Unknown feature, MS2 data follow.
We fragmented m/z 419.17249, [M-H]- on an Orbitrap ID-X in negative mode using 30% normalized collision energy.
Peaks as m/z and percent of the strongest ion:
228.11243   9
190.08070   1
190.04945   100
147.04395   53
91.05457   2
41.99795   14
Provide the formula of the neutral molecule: C23H24N4O4
Give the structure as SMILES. O=C(O)C(Cc1ccccc1)NC(=O)N1CCN(C(=O)c2cc3ccccc3[nH]2)CC1
